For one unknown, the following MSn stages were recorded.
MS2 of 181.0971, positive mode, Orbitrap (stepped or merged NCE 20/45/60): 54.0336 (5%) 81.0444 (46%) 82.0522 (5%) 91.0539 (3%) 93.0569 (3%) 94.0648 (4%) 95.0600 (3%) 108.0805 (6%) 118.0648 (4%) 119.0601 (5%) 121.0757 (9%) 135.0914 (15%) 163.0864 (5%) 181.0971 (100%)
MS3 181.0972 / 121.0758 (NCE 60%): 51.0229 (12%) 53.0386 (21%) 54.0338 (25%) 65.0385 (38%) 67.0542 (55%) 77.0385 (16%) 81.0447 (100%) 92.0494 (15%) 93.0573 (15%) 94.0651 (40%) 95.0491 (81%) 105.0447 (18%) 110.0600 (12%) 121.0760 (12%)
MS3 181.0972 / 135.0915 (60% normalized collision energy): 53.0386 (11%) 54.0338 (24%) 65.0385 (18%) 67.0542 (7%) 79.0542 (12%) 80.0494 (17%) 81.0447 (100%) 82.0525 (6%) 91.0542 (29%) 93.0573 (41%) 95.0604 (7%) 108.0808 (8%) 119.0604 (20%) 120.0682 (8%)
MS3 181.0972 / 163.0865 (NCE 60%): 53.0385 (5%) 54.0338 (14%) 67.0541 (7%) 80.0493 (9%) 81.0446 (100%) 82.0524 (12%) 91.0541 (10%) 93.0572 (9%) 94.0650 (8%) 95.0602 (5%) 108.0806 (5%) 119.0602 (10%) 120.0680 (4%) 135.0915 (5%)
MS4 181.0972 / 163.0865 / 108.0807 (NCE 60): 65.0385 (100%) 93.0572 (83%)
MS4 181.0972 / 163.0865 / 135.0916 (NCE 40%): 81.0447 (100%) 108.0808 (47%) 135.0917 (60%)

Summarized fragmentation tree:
C9H13N2O2+, minus C2H4O2 gives C7H9N2+
C9H13N2O2+, minus CH2O2 gives C8H11N2+
C9H13N2O2+, minus H2O gives C9H11N2O+, minus C2HNO gives C7H10N+
C9H13N2O2+, minus H2O gives C9H11N2O+, minus CO gives C8H11N2+
Precursor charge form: [M+H]+. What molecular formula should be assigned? C9H12N2O2. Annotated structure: c1ncn2c1CC(CC(=O)O)CC2.
